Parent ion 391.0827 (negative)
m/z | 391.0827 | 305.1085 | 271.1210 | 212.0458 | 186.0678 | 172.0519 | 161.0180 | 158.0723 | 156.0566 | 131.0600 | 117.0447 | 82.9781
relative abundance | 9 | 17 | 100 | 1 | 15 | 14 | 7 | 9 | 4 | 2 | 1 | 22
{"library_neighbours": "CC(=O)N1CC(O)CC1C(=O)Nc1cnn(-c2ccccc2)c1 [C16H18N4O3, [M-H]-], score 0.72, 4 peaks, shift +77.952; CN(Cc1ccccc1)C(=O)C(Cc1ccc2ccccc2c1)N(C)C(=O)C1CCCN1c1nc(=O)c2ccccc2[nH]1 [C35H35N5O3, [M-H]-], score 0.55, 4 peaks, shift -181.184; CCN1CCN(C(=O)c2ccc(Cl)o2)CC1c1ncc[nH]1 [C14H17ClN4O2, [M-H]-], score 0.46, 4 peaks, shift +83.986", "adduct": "[M+Cl]-", "neutral_mass": "356.1119", "candidate_formulas": "C14H25FO5S2 (+1.6 ppm), C15H18F2N4O2S (+4.1 ppm), C14H20N4O5S (-6.0 ppm), C16H21ClF4O2 (-9.3 ppm); 98 CHNOPSFCl formulas within 10 ppm", "formula": "C15H18F2N4O2S", "groups": "amide; thioether; benzene ring; imidazole", "smiles": "CC(C)NC(=O)CNC(=O)Cn1c(SC(F)F)nc2ccccc21", "instrument": "Bruker timsTOF Pro 2", "collision_energy": "20/40/60 eV combined", "ccs": "185.5"}
